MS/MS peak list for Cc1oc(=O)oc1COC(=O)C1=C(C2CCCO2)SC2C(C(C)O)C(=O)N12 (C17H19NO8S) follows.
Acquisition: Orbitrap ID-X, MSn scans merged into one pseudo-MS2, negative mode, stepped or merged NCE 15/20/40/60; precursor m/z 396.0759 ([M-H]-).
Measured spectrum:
# Product m/z	relative abundance
90.0346	0.12
134.0243	0.24
141.0245	0.14
152.0167	0.63
152.0347	0.33
153.9959	0.11
166.0324	0.21
196.0065	0.20
196.0428	0.74
240.0681	0.12
266.0479	1.00
352.0476	0.38
